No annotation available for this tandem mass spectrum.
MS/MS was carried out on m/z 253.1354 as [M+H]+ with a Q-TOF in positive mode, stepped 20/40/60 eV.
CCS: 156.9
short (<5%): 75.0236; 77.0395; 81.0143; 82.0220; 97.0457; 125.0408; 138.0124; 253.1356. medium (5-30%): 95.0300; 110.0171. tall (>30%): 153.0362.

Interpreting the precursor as [M+H]+ gives M = 253.1354 - 1.0073, i.e. 252.1281 Da.
formula_candidates=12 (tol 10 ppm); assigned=C13H17FN2O2; error=+2.8 ppm; rdbe=6
Interpretation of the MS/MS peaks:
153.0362 C8H6FO2+, loss of C5H12N2
110.0171 C6H3FO+, loss of C7H15N2O
95.0300 C6H4F+, loss of C7H14N2O2
82.0220 C5H3F+, loss of C8H15N2O2
Product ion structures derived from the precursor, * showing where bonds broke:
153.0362 *C(=O)c1ccc(OC)cc1F
110.0171 *Oc1ccc(*)c(F)c1
95.0300 *c1ccc(*)c(F)c1
This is 1-(2-fluoro-4-methoxybenzoyl)-3-methylpiperazine (C13H17FN2O2): COc1ccc(C(=O)N2CCNC(C)C2)c(F)c1
